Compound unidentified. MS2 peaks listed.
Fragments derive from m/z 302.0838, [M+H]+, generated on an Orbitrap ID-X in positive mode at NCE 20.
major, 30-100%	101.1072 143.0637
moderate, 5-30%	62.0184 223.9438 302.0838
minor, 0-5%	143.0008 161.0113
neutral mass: 301.0764
precursor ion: C11H17ClN5OS+
fragments: 143.0637 C6H11N2S+, 101.1072 C5H13N2+
formula: C11H16ClN5OS
rdbe: 6
groups: amide, tertiary amine, piperazine, pyrazole, aryl chloride
smiles: CN1CCN(C(=S)NC(=O)c2nn(C)cc2Cl)CC1
